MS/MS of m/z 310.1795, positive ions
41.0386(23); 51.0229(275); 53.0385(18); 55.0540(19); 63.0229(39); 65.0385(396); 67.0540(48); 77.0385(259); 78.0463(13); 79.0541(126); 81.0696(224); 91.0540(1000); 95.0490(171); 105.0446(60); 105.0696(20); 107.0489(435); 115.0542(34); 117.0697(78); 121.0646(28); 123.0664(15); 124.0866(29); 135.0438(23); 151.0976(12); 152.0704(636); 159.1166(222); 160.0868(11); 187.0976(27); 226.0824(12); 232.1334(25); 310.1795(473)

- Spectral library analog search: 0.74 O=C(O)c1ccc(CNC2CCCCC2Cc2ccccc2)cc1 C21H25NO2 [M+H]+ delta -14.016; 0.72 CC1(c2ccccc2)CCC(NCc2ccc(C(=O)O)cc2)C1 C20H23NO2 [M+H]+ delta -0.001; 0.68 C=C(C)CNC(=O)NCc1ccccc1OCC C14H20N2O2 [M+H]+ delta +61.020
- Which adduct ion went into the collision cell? [M+H]+
- What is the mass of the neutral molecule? 309.1729
- So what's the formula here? C20H23NO2
- Write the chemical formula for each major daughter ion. 152.0704 C8H10NO2+; 107.0489 C7H7O+; 91.0540 C7H7+
- Groups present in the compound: amide; benzene ring
- Resolved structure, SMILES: O=C(COc1ccccc1)NCC1(c2ccccc2)CCCC1
- Name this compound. 2-phenoxy-N-[(1-phenylcyclopentyl)methyl]acetamide
- MS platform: Orbitrap ID-X, MSn scans merged into one pseudo-MS2
- Collision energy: merged NCE 20/30/40/60
